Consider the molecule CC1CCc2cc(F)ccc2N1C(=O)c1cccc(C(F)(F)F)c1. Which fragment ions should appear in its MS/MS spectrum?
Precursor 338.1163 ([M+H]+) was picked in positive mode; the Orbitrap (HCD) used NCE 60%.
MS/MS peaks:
Big peaks | 173.0206 [C8H4F3O+]
Mid-size peaks | 55.0540 [C4H7+],145.0256 [C7H4F3+],150.0346 [C8H5FNO+],159.0412
Small peaks | 163.0362,228.0625,248.0679 [C14H9F3N+],254.0618,256.0573 [C15H8F2NO+],276.0633 [C15H9F3NO+],296.0693 [C15H10F4NO+]
